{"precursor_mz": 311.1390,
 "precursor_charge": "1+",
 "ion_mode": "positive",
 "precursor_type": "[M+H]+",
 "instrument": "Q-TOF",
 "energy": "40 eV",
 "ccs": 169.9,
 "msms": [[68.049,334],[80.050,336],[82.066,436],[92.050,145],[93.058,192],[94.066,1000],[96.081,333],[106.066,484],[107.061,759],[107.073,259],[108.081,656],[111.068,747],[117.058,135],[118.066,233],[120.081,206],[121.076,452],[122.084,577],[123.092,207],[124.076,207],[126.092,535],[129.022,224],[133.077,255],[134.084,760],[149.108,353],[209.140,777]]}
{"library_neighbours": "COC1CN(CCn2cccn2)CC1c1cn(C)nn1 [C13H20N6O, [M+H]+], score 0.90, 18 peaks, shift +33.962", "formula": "C13H19ClN6O", "precursor_ion": "C13H20ClN6O+", "fragments": "209.140 C10H17N4O+, 107.061 C6H7N2+, 94.066 C6H8N+", "groups": "methoxy, tertiary amine, pyrrolidine, pyrazole, aryl chloride", "smiles": "COC1CN(CCn2cc(Cl)cn2)CC1c1cn(C)nn1"}
